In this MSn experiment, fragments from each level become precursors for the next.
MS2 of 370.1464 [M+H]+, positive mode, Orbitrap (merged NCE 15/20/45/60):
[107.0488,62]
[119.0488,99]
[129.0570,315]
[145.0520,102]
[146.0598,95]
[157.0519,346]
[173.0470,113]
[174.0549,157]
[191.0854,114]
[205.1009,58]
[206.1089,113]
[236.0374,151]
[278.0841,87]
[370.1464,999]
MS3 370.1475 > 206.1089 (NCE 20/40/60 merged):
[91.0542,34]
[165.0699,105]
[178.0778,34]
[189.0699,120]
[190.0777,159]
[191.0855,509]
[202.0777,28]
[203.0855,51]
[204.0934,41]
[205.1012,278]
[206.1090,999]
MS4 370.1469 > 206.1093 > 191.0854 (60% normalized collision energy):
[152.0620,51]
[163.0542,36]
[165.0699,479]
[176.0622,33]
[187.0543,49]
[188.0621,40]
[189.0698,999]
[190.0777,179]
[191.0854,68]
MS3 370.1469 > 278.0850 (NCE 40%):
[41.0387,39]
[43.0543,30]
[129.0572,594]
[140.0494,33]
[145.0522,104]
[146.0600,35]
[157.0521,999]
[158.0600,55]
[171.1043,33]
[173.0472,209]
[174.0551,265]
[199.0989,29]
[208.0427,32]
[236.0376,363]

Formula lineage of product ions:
C21H24NO3S+ -(C5H10NO3S)-> C16H14+ -(CH3)-> C15H11+
C21H24NO3S+ -(C7H8)-> C14H16NO3S+
1. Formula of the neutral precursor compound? C21H23NO3S
2. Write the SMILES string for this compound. CCCN1CC(c2ccc(S(C)(=O)=O)cc2)=C(c2ccc(C)cc2)C1=O
3. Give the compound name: Imrecoxib
